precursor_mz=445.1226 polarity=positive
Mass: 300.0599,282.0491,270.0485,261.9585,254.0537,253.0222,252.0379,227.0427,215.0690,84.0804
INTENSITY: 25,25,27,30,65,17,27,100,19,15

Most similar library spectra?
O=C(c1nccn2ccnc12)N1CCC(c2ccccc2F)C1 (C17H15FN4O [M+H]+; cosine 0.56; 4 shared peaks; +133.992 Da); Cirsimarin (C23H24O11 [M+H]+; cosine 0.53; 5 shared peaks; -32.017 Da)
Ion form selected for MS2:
[M+H]+
From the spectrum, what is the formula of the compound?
C20H15F3N6O3
What's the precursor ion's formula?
C20H16F3N6O3+
What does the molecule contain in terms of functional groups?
amide; benzene ring; pyrimidine; trifluoromethyl
Canonical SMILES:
CN(C(=O)Cn1cnc2c(nnn2-c2ccc(OC(F)(F)F)cc2)c1=O)c1ccccc1
MS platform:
Orbitrap ID-X
Collision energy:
45% (normalized)
